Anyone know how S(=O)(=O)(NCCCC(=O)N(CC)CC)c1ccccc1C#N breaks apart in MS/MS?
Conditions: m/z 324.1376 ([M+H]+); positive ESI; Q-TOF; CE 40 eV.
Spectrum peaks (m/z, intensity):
72.045 : 10; 100.076 : 22; 114.092 : 2; 142.123 : 100
